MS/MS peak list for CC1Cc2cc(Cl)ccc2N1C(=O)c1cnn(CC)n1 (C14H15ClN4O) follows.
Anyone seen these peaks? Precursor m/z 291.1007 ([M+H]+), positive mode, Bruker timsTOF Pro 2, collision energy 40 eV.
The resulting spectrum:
• 124.0512 — 999
• 96.0200 — 650
• 69.0092 — 56
• 152.0271 — 33
